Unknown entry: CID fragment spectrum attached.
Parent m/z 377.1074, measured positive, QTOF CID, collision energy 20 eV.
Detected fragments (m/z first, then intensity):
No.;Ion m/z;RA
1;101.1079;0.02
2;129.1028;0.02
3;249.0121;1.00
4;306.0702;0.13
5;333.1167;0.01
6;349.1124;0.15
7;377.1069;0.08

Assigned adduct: [M+H]+. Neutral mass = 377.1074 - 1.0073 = 376.1001 Da.
Even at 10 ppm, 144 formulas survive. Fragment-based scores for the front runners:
C10H21ClN4O9 +1.1 ppm, 100%
C12H12N10O5 +2.4 ppm, 100%
C19H18ClFN2O3 +3.0 ppm, 100%
Equally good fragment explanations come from C19H18ClFN2O3 and C12H12N10O5. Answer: C19H18ClFN2O3, with +3.0 ppm error and RDBE 11.
Main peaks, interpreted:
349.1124 C18H19ClFN2O2+, loss of carbon monoxide (CO)
306.0702 C16H14ClFNO2+, loss of C3H5NO
249.0121 C13H7ClFO2+, loss of C6H12N2O
Fragment-to-structure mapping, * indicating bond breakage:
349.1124 *NCCCN(C(=O)c1cc(Cl)ccc1Oc1ccc(F)cc1)C(*)C
249.0121 *C(=O)c1cc(Cl)ccc1Oc1ccc(F)cc1
Our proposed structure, CC1C(=O)NCCCN1C(=O)c1cc(Cl)ccc1Oc1ccc(F)cc1, matches the formula C19H18ClFN2O3.
